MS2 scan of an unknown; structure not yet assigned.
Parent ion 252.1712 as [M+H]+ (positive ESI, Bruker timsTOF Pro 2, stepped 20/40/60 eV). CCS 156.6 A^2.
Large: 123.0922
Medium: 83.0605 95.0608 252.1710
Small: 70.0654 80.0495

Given [M+H]+, one obtains M = 252.1712 - 1.0073 = 251.1639 Da.
Within 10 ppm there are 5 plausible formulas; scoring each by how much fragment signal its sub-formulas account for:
C13H21N3O2 +2.2 ppm, 100%
C10H22FN3O3 -2.4 ppm, 2%
C11H26NO3P -4.4 ppm, 90%
C8H22ClN7 +5.6 ppm, 2%
m/z 83.0605 cannot arise from C11H26NO3P, but from C13H21N3O2 it is readily C4H7N2+.
Result: C13H21N3O2 explains the most MS/MS signal at +2.2 ppm, RDBE 5.
Product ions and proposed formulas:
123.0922 C7H11N2+, loss of C6H11NO2
83.0605 C4H7N2+, loss of C9H15NO2
70.0654 C4H8N+, loss of C9H14N2O2
Here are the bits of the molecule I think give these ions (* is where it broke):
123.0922 *C(C)(C)c1cnn(C)c1
83.0605 *c1cnn(C)c1
70.0654 *CC1CCN1*
Final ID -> COCC1CCN1C(=O)C(C)(C)c1cnn(C)c1 | C13H21N3O2
